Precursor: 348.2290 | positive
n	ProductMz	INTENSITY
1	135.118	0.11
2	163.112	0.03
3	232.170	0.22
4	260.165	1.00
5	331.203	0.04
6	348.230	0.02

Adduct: [M+H]+
Neutral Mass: 347.2209
Candidate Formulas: C19H29N3O3 (+2.4 ppm), C18H34ClNO3 (-2.9 ppm), C19H29F4N (-5.4 ppm), C12H26FN9O2 (+6.8 ppm), C16H30F5NO (-8.7 ppm); 19 CHNOPSFCl formulas within 10 ppm
Formula: C19H29N3O3
Precursor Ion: C19H30N3O3+
Fragments: 331.203 C19H27N2O3+, 260.165 C16H22NO2+, 232.170 C15H22NO+, 135.118 C10H15+
Smiles: CC(NC(=O)C1CCCN1C(=O)C12CC3CC(CC(C3)C1)C2)C(N)=O
Name: 2-{[1-(adamantane-1-carbonyl)pyrrolidin-2-yl]formamido}propanamide
Instrument: Bruker timsTOF Pro 2
Collision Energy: 20 eV
Ccs: 187.8
